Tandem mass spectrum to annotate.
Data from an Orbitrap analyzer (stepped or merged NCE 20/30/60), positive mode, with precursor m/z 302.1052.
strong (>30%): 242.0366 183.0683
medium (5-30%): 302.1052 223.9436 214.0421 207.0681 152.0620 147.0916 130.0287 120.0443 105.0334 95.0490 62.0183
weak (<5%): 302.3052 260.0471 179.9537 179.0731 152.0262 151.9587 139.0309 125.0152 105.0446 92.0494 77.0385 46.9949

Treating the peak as [M+H]+ leaves a neutral of 302.1052 - 1.0073 = 301.0979 Da.
15 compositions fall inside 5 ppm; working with C16H16ClN3O (-0.9 ppm; RDBE 10).
Interpretation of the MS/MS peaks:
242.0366 C14H9ClNO+, loss of C2H8N2
214.0421 C13H9ClN+, loss of C3H8N2O
183.0683 C9H12ClN2+, loss of C7H5NO
179.0731 C13H9N+, loss of C3H8ClN2O
147.0916 C9H11N2+, loss of C7H6ClNO
130.0287 C8H4NO+, loss of C8H13ClN2
120.0443 C7H6NO+, loss of C9H11ClN2
105.0446 C6H5N2+, loss of C10H12ClNO
105.0334 C7H5O+, loss of C9H12ClN3; benzoyl
Candidate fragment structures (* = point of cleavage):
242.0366 *C(=O)c1ccccc1NC(*)c1ccccc1Cl
214.0421 *c1ccccc1NC(*)c1ccccc1Cl
183.0683 *C(c1ccccc1Cl)N(C)N(*)C
130.0287 *c1ccccc1C(=O)N(*)C
Compound: CN1C(=O)c2ccccc2NC(c2ccccc2Cl)N1C; Formula: C16H16ClN3O
